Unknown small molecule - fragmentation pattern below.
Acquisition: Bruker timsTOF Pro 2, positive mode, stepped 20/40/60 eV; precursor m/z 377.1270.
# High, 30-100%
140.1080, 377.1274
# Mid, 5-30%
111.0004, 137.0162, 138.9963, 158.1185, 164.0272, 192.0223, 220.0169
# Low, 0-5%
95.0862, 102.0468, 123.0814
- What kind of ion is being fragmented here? [M+H]+
- Molecular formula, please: C19H21ClN2O4
- Output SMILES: O=C(O)CCC1CCCCN1C(=O)Cc1coc(-c2ccc(Cl)cc2)n1
- Exam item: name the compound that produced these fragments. 3-(1-{2-[2-(4-chlorophenyl)-1,3-oxazol-4-yl]acetyl}piperidin-2-yl)propanoic acid
